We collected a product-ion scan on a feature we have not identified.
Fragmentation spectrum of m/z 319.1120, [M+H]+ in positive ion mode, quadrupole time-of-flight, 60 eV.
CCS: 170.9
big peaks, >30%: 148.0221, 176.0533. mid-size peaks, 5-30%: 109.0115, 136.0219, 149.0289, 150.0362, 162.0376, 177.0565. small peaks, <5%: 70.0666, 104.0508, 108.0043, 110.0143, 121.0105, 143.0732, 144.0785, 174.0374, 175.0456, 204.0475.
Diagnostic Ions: 70.0666 = pyrrolinium (proline/pyrrolidine immonium)
Formula: C16H18N2O3S
Rdbe: 9
Smiles: O=C(O)C1CCCN1C(=O)CCCc1nc2ccccc2s1
